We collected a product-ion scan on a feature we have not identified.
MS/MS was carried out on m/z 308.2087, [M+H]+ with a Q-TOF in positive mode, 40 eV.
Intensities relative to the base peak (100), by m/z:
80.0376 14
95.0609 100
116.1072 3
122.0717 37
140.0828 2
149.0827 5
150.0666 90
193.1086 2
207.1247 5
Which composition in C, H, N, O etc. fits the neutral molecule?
C15H25N5O2
Groups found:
amide, methoxy, tertiary amine, aniline nitrogen
Proposed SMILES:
COCCN1CCCN(C(=O)c2cnc(N(C)C)cn2)CC1
